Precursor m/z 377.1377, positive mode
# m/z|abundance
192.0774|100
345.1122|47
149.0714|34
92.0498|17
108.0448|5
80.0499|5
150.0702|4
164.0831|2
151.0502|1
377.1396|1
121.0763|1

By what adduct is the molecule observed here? [M+H]+
Predicted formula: C18H21ClN4O3
Q: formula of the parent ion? C18H22ClN4O3+
Major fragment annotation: 345.1122 C17H18ClN4O2+, 192.0774 C9H10N3O2+, 149.0714 C8H9N2O+, 108.0448 C6H6NO+
Best-matching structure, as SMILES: COC(CNC(=O)N1CCc2c(ncn(C)c2=O)C1)c1ccc(Cl)cc1
Instrument: Bruker timsTOF Pro 2
Energy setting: 20/40/60 eV combined
CCS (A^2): 190.7
